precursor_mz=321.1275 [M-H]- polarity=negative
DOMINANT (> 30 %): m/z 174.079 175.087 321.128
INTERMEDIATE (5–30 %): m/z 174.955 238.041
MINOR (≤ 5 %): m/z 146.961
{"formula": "C16H22N2O3S", "precursor_ion": "C16H21N2O3S-", "rdbe": "7", "smiles": "O=C1CCCN1c1ccc(NS(=O)(=O)C2CCCCC2)cc1", "instrument": "Orbitrap ID-X", "collision_energy": "stepped or merged NCE 20/45/60"}
